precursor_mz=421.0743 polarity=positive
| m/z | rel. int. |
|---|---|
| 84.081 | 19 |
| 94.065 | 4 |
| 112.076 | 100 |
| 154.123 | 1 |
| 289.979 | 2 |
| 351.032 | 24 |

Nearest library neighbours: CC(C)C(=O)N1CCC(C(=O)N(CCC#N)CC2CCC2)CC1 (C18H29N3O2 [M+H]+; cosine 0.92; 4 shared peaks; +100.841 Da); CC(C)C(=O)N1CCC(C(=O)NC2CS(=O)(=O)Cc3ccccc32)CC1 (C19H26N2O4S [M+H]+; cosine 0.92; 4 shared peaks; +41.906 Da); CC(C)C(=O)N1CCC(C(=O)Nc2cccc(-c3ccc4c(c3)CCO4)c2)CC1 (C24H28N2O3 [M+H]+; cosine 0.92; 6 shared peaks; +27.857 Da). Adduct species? [M+H]+. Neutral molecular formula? C17H20BrF3N2O2. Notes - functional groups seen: amide; benzene ring; piperidine; trifluoromethyl; aryl bromide. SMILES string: CC(C)C(=O)N1CCC(C(=O)Nc2ccc(Br)cc2C(F)(F)F)CC1. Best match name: N-[4-bromo-2-(trifluoromethyl)phenyl]-1-(2-methylpropanoyl)piperidine-4-carboxamide. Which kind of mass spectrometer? Bruker timsTOF Pro 2. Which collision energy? 40 eV. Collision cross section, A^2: 187.6.
